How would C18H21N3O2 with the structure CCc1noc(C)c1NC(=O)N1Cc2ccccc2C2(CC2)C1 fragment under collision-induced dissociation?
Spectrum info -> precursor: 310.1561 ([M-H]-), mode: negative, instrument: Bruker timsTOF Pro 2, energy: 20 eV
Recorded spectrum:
Dominant (>30%): 98.0254,211.0884,310.1570 [C18H20N3O2-]
Intermediate (5-30%): 124.0636 [C6H8N2O-],125.0714 [C6H9N2O-],152.0595 [C7H8N2O2-],158.0976 [C11H12N-],255.1142 [C15H15N2O2-],266.1664 [C17H20N3-],267.1518,268.1478 [C16H18N3O-]
Minor (<5%): 97.0174,156.0817 [C11H10N-],225.1397
CCS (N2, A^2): 179.9
